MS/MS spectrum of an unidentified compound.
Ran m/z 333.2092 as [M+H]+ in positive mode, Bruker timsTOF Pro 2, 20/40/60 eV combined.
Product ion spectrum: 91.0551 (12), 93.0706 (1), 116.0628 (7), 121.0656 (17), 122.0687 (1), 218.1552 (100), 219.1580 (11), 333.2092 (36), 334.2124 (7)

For [M+H]+ the neutral molecule weighs 333.2092 - 1.0073 = 332.2019.
formula_candidates=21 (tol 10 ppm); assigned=C18H25FN4O; error=+2.1 ppm; rdbe=8
Explained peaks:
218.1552 C14H20NO+, loss of C4H6FN3
121.0656 C8H9O+, loss of C10H17FN4
116.0628 C4H7FN3+, loss of C14H19NO
Fragments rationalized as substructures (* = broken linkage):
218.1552 *CN1CC(C)CCC1c1ccccc1OC
121.0656 *C(*)c1ccccc1OC
116.0628 *c1ncnn1CCF
The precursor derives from 1-{[1-(2-fluoroethyl)-1H-1,2,4-triazol-5-yl]methyl}-2-(2-methoxyphenyl)-5-methylpiperidine (C18H25FN4O), SMILES COc1ccccc1C1CCC(C)CN1Cc1ncnn1CCF.
